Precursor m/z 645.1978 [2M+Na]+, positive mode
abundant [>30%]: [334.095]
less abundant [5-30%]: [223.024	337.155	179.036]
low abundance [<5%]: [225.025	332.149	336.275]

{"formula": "C14H18ClN3O3", "precursor_ion": "C28H36Cl2N6NaO6+", "instrument": "Bruker timsTOF Pro 2", "collision_energy": "40 eV", "ccs": "246.3"}
